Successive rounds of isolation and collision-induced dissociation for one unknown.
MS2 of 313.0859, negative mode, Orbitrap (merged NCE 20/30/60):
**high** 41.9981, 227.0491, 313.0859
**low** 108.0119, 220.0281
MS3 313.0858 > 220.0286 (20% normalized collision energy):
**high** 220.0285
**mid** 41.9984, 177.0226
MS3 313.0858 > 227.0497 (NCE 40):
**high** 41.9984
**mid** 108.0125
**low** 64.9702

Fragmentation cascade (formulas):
C13H17N2O5S- -(C4H6O2)-> C9H11N2O3S-
Ionized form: [M-H]-
Candidate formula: C13H18N2O5S
Assigned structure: S(=O)(=O)(c1cccc(C(=O)NCC(C)C(=O)O)c1)N(C)C
